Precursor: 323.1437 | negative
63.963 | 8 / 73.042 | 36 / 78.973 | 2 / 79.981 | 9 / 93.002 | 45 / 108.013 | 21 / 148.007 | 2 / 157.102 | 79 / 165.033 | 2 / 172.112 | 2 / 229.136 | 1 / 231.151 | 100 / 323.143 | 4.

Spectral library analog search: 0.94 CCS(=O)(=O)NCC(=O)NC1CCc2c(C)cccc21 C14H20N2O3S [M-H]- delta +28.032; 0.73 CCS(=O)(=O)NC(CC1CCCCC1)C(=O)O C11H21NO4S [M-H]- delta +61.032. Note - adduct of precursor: [M-H]-. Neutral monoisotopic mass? 324.1508. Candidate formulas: C16H24N2O3S (+0.7 ppm), C13H22F6O2 (-4.4 ppm), C18H25ClO3 (+5.4 ppm); 39 CHNOPSFCl formulas within 10 ppm. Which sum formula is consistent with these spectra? C16H24N2O3S. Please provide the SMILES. C1(NC(=O)CNS(=O)(=O)CC)CC(C(C)C)c2ccccc21. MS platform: Bruker timsTOF Pro 2. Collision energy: 40 eV. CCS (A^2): 181.2.
